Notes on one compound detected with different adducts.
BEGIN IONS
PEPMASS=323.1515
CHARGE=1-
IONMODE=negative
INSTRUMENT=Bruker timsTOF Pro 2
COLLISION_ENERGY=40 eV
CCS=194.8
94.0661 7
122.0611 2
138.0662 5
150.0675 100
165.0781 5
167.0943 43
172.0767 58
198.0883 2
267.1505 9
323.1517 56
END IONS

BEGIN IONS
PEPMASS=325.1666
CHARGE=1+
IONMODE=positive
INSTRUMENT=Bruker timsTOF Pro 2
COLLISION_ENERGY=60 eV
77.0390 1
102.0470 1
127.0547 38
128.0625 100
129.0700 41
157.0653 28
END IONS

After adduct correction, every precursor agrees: 324.1588 from 323.1515 as [M-H]-, 324.1593 from 325.1666 as [M+H]+.
Question: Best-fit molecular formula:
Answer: C18H20N4O2
Question: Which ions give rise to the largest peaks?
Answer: from the [M+H]+ precursor, 157.0653 C11H9O+; 129.0700 C10H9+; 128.0625 C10H8+; 127.0547 C10H7+
Question: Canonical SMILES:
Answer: O=C(c1ccc2c(c1)CCC=C2)N1CCCCC1c1nc(=O)[nH][nH]1
